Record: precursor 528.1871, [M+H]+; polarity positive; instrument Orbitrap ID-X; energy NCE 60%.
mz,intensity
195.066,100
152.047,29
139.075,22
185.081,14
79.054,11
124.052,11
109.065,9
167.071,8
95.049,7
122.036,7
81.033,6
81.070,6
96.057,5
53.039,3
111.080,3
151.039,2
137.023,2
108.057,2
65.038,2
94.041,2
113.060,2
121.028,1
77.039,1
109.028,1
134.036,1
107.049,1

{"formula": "C27H29NO10", "smiles": "COc1cc(C(=O)OCc2cccc(COC(=O)c3cc(OC)c(OC)c(OC)c3)n2)cc(OC)c1OC", "name": "Pirozadil"}
